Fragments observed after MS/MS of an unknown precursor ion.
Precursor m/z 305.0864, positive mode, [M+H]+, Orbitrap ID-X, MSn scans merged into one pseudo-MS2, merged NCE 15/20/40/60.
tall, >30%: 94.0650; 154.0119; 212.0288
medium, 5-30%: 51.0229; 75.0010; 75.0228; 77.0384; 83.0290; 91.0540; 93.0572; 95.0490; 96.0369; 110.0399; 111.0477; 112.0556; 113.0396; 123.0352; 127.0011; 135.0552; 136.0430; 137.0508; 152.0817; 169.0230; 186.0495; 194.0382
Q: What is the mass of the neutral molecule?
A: 304.0794
Q: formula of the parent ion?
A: C14H14FN4OS+
Q: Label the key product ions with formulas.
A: 212.0288 C8H7FN3OS+; 154.0119 C7H5FNS+; 94.0650 C6H8N+
Q: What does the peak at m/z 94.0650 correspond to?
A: C6H8N+
Q: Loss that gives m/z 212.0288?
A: C6H7N
Q: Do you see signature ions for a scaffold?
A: 77.0384 = phenyl
Q: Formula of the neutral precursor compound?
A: C14H13FN4OS
Q: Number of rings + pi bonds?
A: 10
Q: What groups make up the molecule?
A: aniline nitrogen, urea, benzene ring, aryl fluoride
Q: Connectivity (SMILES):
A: O=C(NNC(=S)Nc1ccc(F)cc1)Nc1ccccc1
